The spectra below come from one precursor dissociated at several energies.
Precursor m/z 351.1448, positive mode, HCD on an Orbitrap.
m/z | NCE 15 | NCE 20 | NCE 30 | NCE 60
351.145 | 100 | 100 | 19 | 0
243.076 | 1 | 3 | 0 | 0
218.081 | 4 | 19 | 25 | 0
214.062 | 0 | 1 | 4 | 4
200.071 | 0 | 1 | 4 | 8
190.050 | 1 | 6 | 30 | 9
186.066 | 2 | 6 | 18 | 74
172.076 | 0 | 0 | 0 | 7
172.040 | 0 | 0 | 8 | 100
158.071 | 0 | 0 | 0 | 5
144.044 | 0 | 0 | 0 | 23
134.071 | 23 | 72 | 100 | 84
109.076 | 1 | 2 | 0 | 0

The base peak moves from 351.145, C19H19N4O3+, at the lowest energy to 172.040, C10H6NO2+, at the highest.
Adduct: [M+H]+
Formula: C19H18N4O3
Smiles: CCOc1ccccc1NC(=O)C1CC(=O)n2c(nc3ccccc32)N1
Name: N-(2-ethoxyphenyl)-4-oxo-1,2,3,4-tetrahydropyrimido[1,2-a]benzimidazole-2-carboxamide
